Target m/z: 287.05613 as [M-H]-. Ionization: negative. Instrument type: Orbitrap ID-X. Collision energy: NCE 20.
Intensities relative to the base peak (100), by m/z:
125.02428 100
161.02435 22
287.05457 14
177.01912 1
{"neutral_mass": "288.0634", "candidate_formulas": "C15H12O6 (+0.1 ppm), C8H18ClN2O5P (-2.7 ppm), C14H7F3N4 (+3.9 ppm), C8H18ClFN4S2 (-4.0 ppm); 29 CHNOPSFCl formulas within 5 ppm", "formula": "C15H12O6", "precursor_ion": "C15H11O6-", "fragments": "161.02435 C9H5O3-, 125.02428 C6H5O3-", "class": "Flavans", "smiles": "C1C(=O)c2c(O)cc(O)cc2OC1c1c(O)cccc1O", "name": "4H-1-Benzopyran-4-one, 2-(2,6-dihydroxyphenyl)-2,3-dihydro-5,7-dihydroxy-, (2S)-"}
